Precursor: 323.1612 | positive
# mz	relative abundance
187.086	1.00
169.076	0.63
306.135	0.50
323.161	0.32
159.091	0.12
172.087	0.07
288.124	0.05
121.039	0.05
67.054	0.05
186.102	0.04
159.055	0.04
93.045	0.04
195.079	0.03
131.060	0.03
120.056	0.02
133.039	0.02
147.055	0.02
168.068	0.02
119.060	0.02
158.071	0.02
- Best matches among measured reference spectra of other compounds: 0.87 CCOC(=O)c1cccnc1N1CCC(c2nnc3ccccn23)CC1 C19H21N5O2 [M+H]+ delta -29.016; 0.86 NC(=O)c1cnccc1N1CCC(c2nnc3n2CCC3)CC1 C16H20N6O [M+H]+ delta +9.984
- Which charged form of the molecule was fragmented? [M+H]+
- Top-ranked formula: C17H18N6O
- Main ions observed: 306.135 C17H16N5O+, 288.124 C17H14N5+, 187.086 C11H11N2O+, 172.087 C10H10N3+, 169.076 C11H9N2+, 159.091 C10H11N2+, 121.039 C6H5N2O+, 67.054 C5H7+
- Rings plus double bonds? 12
- Which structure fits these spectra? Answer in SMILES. NC(=O)c1cnccc1N1CCC(c2nnc3ccccn23)CC1
- Instrument: Orbitrap ID-X
- Energy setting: NCE 20/30/60 merged
